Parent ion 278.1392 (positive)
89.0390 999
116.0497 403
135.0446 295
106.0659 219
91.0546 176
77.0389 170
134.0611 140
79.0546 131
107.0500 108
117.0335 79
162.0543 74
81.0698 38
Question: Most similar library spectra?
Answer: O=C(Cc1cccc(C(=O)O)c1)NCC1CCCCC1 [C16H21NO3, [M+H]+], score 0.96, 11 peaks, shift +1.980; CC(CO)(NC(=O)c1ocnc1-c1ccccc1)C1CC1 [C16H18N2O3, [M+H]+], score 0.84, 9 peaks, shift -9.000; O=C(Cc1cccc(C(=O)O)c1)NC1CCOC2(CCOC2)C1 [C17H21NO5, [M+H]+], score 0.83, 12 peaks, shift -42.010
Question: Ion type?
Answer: [M+H]+
Question: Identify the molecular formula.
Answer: C15H19NO4
Question: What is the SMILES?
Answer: CC1(NC(=O)Cc2cccc(C(=O)O)c2)CCOCC1
Question: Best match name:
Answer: 3-{[(4-methyloxan-4-yl)carbamoyl]methyl}benzoic acid
Question: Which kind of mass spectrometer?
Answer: Bruker timsTOF Pro 2
Question: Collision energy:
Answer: 60 eV
Question: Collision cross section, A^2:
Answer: 162.8
